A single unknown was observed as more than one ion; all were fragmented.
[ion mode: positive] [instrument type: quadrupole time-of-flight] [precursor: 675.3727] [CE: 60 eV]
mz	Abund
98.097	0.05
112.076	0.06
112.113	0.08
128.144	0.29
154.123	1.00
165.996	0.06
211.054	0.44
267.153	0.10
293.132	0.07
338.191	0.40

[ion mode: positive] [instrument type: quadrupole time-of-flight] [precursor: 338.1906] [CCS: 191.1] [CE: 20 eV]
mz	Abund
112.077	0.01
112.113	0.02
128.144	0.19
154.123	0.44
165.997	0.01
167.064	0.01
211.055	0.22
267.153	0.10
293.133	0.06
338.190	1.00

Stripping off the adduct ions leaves 337.1827 from 675.3727 as [2M+H]+; 337.1833 from 338.1906 as [M+H]+.
{"formula": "C17H27N3O2S", "fragments": "from the [M+H]+ precursor, 293.133 C15H21N2O2S+, 267.153 C14H23N2OS+, 154.123 C9H16NO+, 128.144 C8H18N+", "smiles": "CCNC(=O)c1cc(NC(=O)N2CCC(C(C)C)CC2)c(C)s1", "name": "N-[5-(ethylcarbamoyl)-2-methylthiophen-3-yl]-4-(propan-2-yl)piperidine-1-carboxamide"}
